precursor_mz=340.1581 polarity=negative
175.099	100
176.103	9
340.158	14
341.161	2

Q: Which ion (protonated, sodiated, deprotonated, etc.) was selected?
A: [M-H]-
Q: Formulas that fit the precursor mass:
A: C18H20FN5O (+0.6 ppm), C11H28N5O3PS (+1.0 ppm), C11H25FN5O4P (+7.5 ppm), C15H30ClFNO2P (-9.7 ppm); 37 CHNOPSFCl formulas within 10 ppm
Q: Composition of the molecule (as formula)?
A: C18H20FN5O
Q: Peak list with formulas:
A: 175.099 C9H11N4-
Q: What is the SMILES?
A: c1cc(NC(=O)NCCc2cccc(F)c2)cn2c(C(C)C)nnc12
Q: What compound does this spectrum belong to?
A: 1-[2-(3-fluorophenyl)ethyl]-3-[3-(propan-2-yl)-[1,2,4]triazolo[4,3-a]pyridin-6-yl]urea
Q: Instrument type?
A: Bruker timsTOF Pro 2
Q: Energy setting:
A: 20 eV
Q: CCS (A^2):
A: 190.2
